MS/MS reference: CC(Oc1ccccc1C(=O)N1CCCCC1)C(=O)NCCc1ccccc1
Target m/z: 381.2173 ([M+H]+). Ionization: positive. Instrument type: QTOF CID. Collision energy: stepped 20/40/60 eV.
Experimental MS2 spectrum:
mz,intensity
77.0382,4
79.0539,5
86.0961,6
103.0545,4
105.0700,100
112.1123,14
121.0287,4
131.0859,4
148.1126,77
206.1180,4
232.1333,9
260.1285,3
268.1336,12
296.1284,16
381.2184,66
